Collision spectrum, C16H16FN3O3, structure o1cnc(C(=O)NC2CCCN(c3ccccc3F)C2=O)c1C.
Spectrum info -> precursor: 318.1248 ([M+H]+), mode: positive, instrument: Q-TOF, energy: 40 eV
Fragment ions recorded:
110.024, 199
122.040, 95
124.056, 107
164.088, 1000
192.082, 41
CCS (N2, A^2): 169.4
